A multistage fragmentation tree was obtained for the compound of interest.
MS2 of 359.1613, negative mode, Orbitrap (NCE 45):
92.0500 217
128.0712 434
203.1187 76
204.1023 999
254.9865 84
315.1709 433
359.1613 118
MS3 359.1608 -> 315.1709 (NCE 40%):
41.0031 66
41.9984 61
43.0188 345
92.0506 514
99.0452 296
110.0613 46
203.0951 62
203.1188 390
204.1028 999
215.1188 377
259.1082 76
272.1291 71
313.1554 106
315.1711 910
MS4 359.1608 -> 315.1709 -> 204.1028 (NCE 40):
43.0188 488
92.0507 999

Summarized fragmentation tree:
C19H23N2O5- -(CO2)-> C18H23N2O3- -(C6H9NO)-> C12H14NO2-
Name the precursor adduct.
[M-H]-
Formula:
C19H24N2O5
SMILES:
O=C(O)C1CCN(C(=O)c2ccc(NC(=O)C3CCCOC3)cc2)CC1
